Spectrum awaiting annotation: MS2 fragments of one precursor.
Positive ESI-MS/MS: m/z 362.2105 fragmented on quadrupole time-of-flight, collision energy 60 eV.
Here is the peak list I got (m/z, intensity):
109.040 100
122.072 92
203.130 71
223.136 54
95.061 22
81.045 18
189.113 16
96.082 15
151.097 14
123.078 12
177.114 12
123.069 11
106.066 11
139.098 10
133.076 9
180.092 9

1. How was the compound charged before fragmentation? [M+H]+
2. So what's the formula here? C17H24FN7O
3. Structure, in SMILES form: Cc1nc(C(=O)N(C)CC2CC(F)CN2c2ccnc(N(C)C)n2)c[nH]1
